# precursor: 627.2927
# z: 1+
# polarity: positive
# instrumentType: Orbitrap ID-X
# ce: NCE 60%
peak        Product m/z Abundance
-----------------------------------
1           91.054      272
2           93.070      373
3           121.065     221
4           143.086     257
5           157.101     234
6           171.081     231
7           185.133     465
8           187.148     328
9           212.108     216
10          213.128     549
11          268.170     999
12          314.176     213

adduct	[M+H-H2O]+
formula	C33H44N2O11
smiles	CC=CC=CC=CC(=O)OC1C(NC(CCC(=O)O)C(=O)O)C2=C(C(=O)N(C(CCC(=O)O)C(=O)O)C2)C2(C)CCCC(C)(C)C12
